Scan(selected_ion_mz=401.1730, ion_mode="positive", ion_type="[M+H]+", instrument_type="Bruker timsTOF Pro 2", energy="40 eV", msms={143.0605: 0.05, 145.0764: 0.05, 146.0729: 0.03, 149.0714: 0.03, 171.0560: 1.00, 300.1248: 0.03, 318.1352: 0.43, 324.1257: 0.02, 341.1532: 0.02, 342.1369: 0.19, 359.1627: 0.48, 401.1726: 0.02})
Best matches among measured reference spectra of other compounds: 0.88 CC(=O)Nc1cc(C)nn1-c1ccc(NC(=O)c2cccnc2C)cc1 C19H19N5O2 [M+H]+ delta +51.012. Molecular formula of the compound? C22H20N6O2. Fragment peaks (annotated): 359.1627 C20H19N6O+, 342.1369 C20H16N5O+, 300.1248 C18H14N5+, 171.0560 C10H7N2O+, 145.0764 C9H9N2+, 143.0605 C9H7N2+. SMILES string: CC(=O)Nc1cc(C)nn1-c1ccc(NC(=O)c2ccc(-n3cccn3)cc2)cc1. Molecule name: N-[4-(5-acetamido-3-methyl-1H-pyrazol-1-yl)phenyl]-4-(1H-pyrazol-1-yl)benzamide.
